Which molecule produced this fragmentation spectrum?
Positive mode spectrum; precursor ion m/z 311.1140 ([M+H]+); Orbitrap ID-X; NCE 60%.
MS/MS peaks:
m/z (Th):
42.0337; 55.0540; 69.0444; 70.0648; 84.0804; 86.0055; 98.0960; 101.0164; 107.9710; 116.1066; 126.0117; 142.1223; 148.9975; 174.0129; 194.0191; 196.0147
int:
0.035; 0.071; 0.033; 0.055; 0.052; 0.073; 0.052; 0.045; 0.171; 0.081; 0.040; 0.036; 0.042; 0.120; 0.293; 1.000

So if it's [M+H]+, the molecule itself is 311.1140 - 1.0073 = 310.1067 Da.
Only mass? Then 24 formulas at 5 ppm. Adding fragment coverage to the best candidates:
C14H16F2N4S +1.1 ppm, 76%
C11H17F3N4OS -2.6 ppm, 100%
C13H15FN4O4 -3.3 ppm, 80%
Fragment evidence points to C11H17F3N4OS; deviation -2.6 ppm, 4 rings plus double bonds.
Peak-by-peak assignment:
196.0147 C5H5F3N3S+, loss of C6H13NO
148.9975 C4H3F2N2S+, loss of C7H15FN2O
116.1066 C6H14NO+, loss of C5H4F3N3S
98.0960 C6H12N+, loss of C5H6F3N3OS
84.0804 C5H10N+, loss of C6H8F3N3OS
70.0648 C4H8N+, loss of C7H10F3N3OS
55.0540 C4H7+, loss of C7H11F3N4OS
Structural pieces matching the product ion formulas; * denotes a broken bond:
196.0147 *CCNc1nc(C(F)(F)F)ns1
116.1066 *N1CCOC(C)(C)C1
55.0540 *CC(*)(C)C
Structure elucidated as c1(NCCN2CCOC(C)(C)C2)nc(C(F)(F)F)ns1; its formula is C11H17F3N4OS.
